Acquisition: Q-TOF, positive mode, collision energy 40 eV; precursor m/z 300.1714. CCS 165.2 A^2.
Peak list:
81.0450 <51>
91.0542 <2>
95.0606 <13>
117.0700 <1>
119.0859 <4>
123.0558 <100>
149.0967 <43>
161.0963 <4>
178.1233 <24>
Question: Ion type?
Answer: [M+H]+
Question: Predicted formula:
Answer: C17H21N3O2
Question: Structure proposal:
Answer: COc1ccc2c(c1)CCN(C(=O)CCc1ncc[nH]1)CC2
